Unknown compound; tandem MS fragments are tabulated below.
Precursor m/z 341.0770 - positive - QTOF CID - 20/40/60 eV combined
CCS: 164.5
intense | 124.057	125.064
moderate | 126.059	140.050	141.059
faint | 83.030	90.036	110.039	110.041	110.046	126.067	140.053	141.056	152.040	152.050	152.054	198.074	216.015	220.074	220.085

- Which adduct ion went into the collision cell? [M+H]+
- Neutral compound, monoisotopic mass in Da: 340.0693
- Molecular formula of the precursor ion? C15H15F2N2O3S+
- Major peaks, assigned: 152.050 C8H7FNO+
- How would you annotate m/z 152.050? C8H7FNO+
- Identify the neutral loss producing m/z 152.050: C7H8FNO2S
- State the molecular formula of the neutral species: C15H14F2N2O3S
- Compute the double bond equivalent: 9
- What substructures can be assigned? amide; aniline nitrogen; sulfonamide; benzene ring; aryl fluoride
- Annotation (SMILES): CC(=O)Nc1cc(S(=O)(=O)Nc2cc(F)ccc2C)ccc1F
